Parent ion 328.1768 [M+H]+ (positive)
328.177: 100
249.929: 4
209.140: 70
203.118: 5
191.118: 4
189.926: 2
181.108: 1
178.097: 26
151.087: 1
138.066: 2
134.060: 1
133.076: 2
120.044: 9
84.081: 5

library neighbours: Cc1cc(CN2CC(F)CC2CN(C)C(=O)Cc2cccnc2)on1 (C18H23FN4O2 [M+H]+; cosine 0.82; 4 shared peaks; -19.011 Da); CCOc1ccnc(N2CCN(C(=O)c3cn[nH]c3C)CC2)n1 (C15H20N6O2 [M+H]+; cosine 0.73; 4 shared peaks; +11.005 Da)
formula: C17H21N5O2
smiles: COc1nccnc1N1CCC(N(C)C(=O)Cc2cccnc2)C1
instrument: Orbitrap ID-X
collision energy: 20% (normalized)
